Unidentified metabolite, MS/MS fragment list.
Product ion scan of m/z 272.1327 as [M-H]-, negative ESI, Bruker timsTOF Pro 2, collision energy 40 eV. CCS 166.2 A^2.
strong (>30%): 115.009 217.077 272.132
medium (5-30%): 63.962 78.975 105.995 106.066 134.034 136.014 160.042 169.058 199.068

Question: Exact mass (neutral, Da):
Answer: 273.1399
Question: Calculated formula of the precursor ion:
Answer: C13H22NO3S-
Question: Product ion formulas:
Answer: 217.077 C9H15NO3S-, 115.009 C4H5NOS-, 106.066 C7H8N-, 105.995 C2H4NO2S-, 63.962 O2S-
Question: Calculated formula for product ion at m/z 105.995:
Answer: C2H4NO2S-
Question: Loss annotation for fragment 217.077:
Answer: C4H7
Question: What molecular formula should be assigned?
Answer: C13H23NO3S
Question: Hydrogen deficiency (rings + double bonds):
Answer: 3
Question: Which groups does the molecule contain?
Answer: sulfonamide
Question: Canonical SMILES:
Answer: O=S(=O)(CC1CC1)NC1CCOC2(CCCC2)C1
Question: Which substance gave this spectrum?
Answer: 1-cyclopropyl-N-{6-oxaspiro[4.5]decan-9-yl}methanesulfonamide
